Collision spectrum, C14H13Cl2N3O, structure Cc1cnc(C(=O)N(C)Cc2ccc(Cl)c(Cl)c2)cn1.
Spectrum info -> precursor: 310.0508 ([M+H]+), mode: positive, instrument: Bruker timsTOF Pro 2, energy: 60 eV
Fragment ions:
- big peaks (above 30% of base peak): 89.039 / 123.000 / 124.008 / 158.977
- mid-size peaks (5-30%): 99.000 / 132.961
CCS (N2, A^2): 169.4
